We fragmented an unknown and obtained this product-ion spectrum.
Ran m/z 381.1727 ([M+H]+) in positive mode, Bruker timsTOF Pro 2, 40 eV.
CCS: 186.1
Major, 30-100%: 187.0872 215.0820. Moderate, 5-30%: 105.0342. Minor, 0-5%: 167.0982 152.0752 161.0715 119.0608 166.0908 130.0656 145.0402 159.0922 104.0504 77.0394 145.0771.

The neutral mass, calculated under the [M+H]+ assumption, is 381.1727 - 1.0073 = 380.1654 Da.
formula_candidates=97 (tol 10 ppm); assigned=C21H21FN4O2; error=+1.5 ppm; rdbe=13
Main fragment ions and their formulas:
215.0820 C12H11N2O2+, loss of C9H11FN2
167.0982 C9H12FN2+, loss of C12H10N2O2
Substructure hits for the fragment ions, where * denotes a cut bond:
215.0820 *C(=O)CCCc1nnc(-c2ccccc2)o1
167.0982 *N1CCN(C)c2ccc(F)cc21
Everything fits 1-(7-fluoro-4-methyl-1,2,3,4-tetrahydroquinoxalin-1-yl)-4-(5-phenyl-1,3,4-oxadiazol-2-yl)butan-1-one, C21H21FN4O2, SMILES CN1CCN(C(=O)CCCc2nnc(-c3ccccc3)o2)c2cc(F)ccc21.
